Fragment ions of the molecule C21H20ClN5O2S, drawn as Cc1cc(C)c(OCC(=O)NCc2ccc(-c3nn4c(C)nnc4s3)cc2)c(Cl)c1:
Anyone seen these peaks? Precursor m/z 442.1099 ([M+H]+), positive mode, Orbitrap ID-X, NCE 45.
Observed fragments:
m/z 287.085: 4%, 257.049: 4% "C12H9N4OS+", 244.065: 4% "C11H10N5S+", 230.062: 17%, 229.055: 6% "C11H9N4S+", 197.082: 6%, 173.071: 3%, 145.076: 9%, 131.060: 100%, 116.049: 2% "C8H6N+", 115.020: 12%.
